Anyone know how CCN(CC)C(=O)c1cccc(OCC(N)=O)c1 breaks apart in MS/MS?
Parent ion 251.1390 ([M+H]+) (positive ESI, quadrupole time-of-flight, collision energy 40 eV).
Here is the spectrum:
178.123 11 C11H16NO+
178.051 32 C9H8NO3+
150.056 11 C8H8NO2+
133.029 29 C8H5O2+
132.046 24 C8H6NO+
121.029 100 C7H5O2+
107.050 17 C7H7O+
105.035 39 C7H5O+
104.050 9 C7H6N+
93.035 24 C6H5O+
79.056 13 C6H7+
77.040 35 C6H5+
CCS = 155.4
